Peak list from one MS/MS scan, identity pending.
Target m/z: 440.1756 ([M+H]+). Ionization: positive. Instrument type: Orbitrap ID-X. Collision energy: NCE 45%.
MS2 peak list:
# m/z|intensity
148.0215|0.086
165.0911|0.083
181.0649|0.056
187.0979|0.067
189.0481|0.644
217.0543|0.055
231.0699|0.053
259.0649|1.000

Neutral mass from [M+H]+: 440.1756 - 1.0073 = 439.1683 Da.
Candidate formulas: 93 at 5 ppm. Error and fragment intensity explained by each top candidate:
C17H28F2N3O6P -0.1 ppm, 94%
C13H27FN9O3PS +0.9 ppm, 97%
C16H24F3N5O6 +1.0 ppm, 94%
C22H25N5O3S +1.2 ppm, 100%
C19H26FN5O4S -1.4 ppm, 100%
Fragment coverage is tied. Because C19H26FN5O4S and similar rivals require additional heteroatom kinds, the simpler C22H25N5O3S is chosen (+1.2 ppm; RDBE 13).
Candidate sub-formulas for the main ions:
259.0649 C12H11N4OS+, loss of C10H15NO2
231.0699 C11H11N4S+, loss of C11H15NO3
217.0543 C10H9N4S+, loss of C12H17NO3
187.0979 C10H11N4+, loss of C12H15NO3S
165.0911 C10H13O2+, loss of C12H13N5OS
Confirmed: COc1ccc(CCNC(=O)CSc2nnc3n2CCN3c2ccccc2)cc1OC (C22H25N5O3S).
